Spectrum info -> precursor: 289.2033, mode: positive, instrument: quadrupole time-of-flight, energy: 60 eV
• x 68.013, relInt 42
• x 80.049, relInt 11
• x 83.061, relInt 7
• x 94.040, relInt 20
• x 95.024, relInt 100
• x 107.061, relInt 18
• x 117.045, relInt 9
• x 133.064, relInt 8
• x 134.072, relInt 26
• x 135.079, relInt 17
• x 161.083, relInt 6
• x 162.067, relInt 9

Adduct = [M+H]+
Neutral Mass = 288.1950
Formula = C16H24N4O
Fragments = 134.072 C7H8N3+; 94.040 C4H4N3+; 80.049 C5H6N+
Groups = amide, pyrimidine
Smiles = CC(C)C(C)N(C(=O)c1cnc(C2CC2)nc1N)C1CC1
Name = 4-amino-N,2-dicyclopropyl-N-(3-methylbutan-2-yl)pyrimidine-5-carboxamide
